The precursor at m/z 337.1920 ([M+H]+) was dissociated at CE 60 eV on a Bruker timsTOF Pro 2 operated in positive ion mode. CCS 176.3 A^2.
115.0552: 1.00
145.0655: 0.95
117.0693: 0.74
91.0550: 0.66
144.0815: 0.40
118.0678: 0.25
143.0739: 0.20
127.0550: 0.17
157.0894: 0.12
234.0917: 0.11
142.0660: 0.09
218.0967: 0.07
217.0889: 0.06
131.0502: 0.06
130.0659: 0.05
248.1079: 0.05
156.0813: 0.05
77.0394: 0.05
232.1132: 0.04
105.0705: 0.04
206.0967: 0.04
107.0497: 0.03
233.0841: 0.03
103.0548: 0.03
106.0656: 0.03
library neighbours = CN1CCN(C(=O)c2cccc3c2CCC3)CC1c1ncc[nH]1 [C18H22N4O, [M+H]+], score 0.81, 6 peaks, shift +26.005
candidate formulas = C21H24N2O2 (+2.8 ppm), C10H24N8O5 (-6.7 ppm), C18H28N2O2S (-7.2 ppm); 31 CHNOPSFCl formulas within 10 ppm
formula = C21H24N2O2
precursor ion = C21H25N2O2+
fragments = 157.0894 C11H11N+, 145.0655 C10H9O+, 144.0815 C10H10N+, 143.0739 C10H9N+, 127.0550 C10H7+, 117.0693 C9H9+, 115.0552 C9H7+, 91.0550 C7H7+
diagnostic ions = 91.0550 = benzyl/tropylium
smiles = C1=C(CNc2ccccc2CN2CCOCC2)COc2ccccc21
name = N-[(2H-chromen-3-yl)methyl]-2-[(morpholin-4-yl)methyl]aniline
